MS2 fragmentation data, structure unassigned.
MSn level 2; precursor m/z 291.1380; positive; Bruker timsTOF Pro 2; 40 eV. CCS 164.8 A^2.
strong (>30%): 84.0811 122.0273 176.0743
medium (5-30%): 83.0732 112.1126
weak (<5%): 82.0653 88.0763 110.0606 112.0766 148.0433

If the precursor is [M+H]+, then M = 291.1380 - 1.0073 = 290.1307 Da.
Elemental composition C12H22N2O4S (+2.4 ppm, RDBE 3), picked from 27 formulas within 10 ppm.
Reading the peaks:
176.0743 C7H14NO2S+, loss of C5H9NO2
148.0433 C5H10NO2S+, loss of C7H13NO2
122.0273 C3H8NO2S+, loss of C9H15NO2
112.1126 C7H14N+, loss of C5H9NO4S
112.0766 C6H10NO+, loss of C6H13NO3S
84.0811 C5H10N+, loss of C7H13NO4S; tetrahydropyridinium (piperidine type)
83.0732 C5H9N+, loss of C7H14NO4S
82.0653 C5H8N+, loss of C7H15NO4S
Product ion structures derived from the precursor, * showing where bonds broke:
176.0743 *C1CCCN(S(=O)(=O)CC)C1
112.0766 *C(=O)C1CCCN(*)C1
84.0811 *C1CCCN(*)C1
83.0732 *C1CCCN(*)C1
All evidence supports C12H22N2O4S with the connectivity CCS(=O)(=O)N1CCCC(C(=O)NC2CC(O)C2)C1.
